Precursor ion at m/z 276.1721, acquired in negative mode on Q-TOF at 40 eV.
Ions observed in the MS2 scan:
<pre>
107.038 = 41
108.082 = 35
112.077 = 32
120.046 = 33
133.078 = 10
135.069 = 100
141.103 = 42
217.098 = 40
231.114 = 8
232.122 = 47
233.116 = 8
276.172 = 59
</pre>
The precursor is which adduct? [M-H]-
Elemental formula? C15H23N3O2
Which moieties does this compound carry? amide; lactam; piperazine
Best-matching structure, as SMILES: CCCc1[nH]ccc1C(=O)N1CCNC(=O)C1C(C)C
